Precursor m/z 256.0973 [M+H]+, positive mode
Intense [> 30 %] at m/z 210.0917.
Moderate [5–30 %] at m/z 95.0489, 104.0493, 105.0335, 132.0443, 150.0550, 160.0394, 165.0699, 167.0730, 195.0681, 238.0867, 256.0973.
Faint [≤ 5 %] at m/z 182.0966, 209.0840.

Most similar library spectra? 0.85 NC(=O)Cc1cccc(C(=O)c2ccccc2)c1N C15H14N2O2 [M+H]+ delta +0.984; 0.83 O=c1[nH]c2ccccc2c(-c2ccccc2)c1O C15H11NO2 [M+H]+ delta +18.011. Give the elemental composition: C15H13NO3. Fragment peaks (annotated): 238.0867 C15H12NO2+; 210.0917 C14H12NO+; 195.0681 C13H9NO+; 160.0394 C9H6NO2+; 150.0550 C8H8NO2+; 132.0443 C8H6NO+; 105.0335 C7H5O+; 104.0493 C7H6N+. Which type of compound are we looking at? Benzophenones. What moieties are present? carboxylic acid; ketone; aniline nitrogen; benzene ring. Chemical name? Amfenac. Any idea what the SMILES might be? Nc1c(CC(=O)O)cccc1C(=O)c1ccccc1. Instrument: Orbitrap ID-X. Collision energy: stepped or merged NCE 20/30/60.
